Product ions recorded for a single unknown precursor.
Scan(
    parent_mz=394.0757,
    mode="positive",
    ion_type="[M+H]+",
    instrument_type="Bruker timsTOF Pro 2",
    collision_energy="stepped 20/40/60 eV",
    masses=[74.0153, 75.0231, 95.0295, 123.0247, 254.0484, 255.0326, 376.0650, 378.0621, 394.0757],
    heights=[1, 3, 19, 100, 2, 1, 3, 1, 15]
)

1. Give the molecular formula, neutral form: C21H13ClFN3O2
2. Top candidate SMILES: O=C(Nc1ccc(Cl)cc1-c1nc2ccccc2nc1O)c1ccc(F)cc1
